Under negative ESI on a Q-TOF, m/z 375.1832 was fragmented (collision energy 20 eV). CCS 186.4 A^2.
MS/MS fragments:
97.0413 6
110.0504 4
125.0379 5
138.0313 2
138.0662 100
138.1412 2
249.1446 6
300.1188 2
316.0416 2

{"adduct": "[M-H]-", "neutral_mass": "376.1911", "formula": "C19H25FN4O3", "smiles": "Cc1noc(C2CN(C(=O)NC(C)Cc3ccc(F)cc3C)CC(C)O2)n1"}
